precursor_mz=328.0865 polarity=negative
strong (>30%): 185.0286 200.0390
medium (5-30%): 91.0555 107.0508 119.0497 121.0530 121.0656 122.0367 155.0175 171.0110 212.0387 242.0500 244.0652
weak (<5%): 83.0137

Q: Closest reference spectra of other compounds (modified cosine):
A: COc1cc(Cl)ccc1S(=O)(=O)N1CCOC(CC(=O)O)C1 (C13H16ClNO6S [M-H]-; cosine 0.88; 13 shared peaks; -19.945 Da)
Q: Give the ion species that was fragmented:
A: [M-H]-
Q: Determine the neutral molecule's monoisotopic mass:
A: 329.0933
Q: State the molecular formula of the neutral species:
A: C14H19NO6S
Q: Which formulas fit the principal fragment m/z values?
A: 244.0652 C10H14NO4S-, 242.0500 C10H12NO4S-, 212.0387 C9H10NO3S-, 200.0390 C8H10NO3S-, 185.0286 C8H9O3S-
Q: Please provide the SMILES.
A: COc1ccc(C)cc1S(=O)(=O)N1CCOC(CC(=O)O)C1
Q: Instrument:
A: Bruker timsTOF Pro 2
Q: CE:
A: 40 eV
Q: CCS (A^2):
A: 174.0
